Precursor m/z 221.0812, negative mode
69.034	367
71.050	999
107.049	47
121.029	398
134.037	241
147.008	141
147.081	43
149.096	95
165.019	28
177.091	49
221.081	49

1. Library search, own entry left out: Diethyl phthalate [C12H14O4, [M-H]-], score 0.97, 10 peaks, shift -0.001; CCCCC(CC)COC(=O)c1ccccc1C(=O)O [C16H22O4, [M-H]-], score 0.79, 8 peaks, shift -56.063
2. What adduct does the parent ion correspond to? [M-H]-
3. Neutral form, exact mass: 222.0892
4. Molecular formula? C12H14O4
5. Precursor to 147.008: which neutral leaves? C4H10O
6. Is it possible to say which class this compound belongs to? Benzenoids > Benzene and substituted derivatives
7. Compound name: Monobutyl phthalate
8. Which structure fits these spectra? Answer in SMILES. CCCCOC(=O)c1ccccc1C(=O)O
9. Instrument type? Orbitrap ID-X
10. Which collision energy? 30% (normalized)
